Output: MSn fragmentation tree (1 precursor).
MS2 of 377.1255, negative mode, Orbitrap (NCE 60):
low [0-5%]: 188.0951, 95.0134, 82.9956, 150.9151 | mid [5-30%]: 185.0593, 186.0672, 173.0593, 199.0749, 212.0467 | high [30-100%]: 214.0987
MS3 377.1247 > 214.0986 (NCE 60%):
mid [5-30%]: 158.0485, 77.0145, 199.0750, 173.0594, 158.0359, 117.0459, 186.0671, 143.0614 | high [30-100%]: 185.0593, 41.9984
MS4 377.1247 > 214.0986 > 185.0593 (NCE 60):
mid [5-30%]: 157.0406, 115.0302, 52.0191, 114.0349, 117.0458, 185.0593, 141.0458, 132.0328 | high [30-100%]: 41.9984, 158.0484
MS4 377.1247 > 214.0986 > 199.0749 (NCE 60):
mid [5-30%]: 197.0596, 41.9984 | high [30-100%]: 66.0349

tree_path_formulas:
C20H17N4O4- -(C8H5NO3)-> C12H12N3O- -(C2H5)-> C10H7N3O-
C20H17N4O4- -(C8H5NO3)-> C12H12N3O- -(CH3)-> C11H9N3O-
Which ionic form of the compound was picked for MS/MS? [M-H]-
Elemental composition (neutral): C20H18N4O4
Tentative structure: O=C(Nc1ccc2c(c1)OCO2)Nc1ccc2nc3n(c(=O)c2c1)CCCC3
Compound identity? 3-(2H-1,3-BENZODIOXOL-5-YL)-1-{11-OXO-6H,7H,8H,9H,11H-PYRIDO[2,1-B]QUINAZOLIN-2-YL}UREA
